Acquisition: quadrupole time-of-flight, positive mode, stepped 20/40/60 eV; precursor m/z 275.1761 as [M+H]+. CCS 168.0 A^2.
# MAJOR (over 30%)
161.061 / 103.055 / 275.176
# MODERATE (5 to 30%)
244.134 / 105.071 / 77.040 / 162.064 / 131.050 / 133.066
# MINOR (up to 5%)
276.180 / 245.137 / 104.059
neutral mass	274.1681
precursor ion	C16H23N2O2+
fragments	244.134 C15H18NO2+; 161.061 C10H9O2+; 133.066 C9H9O+; 131.050 C9H7O+; 105.071 C8H9+; 103.055 C8H7+; 77.040 C6H5+
neutral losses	CH5N (methylamine) to 244.134
diagnostic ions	77.040 = phenyl
formula	C16H22N2O2
rdbe	7
groups	amide; secondary amine; benzene ring; piperidine
smiles	CNC1CCCN(C(=O)c2cccc3c2CCOC3)C1
